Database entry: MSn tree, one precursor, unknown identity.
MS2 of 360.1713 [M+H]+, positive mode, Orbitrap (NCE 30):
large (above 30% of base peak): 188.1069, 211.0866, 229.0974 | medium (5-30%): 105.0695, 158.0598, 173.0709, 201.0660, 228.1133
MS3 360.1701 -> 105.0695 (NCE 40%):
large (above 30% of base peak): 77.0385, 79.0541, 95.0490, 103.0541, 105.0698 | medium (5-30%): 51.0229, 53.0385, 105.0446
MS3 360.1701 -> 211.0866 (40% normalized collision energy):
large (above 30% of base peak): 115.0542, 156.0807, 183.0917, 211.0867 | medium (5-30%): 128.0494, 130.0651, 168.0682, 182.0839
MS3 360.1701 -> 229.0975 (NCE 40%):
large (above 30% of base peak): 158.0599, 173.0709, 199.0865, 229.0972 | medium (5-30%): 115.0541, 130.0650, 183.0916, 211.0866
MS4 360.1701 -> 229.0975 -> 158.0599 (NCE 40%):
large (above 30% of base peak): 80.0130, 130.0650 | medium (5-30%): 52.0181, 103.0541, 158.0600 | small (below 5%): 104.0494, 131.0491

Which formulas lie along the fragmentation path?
C22H22N3O2+ -(C14H13N3O2)-> C8H9+
C22H22N3O2+ -(C9H11NO)-> C13H11N2O+
Formula: C22H21N3O2
Smiles: Cc1ccccc1CC(=O)N1CC(n2nc(-c3ccccc3)ccc2=O)C1
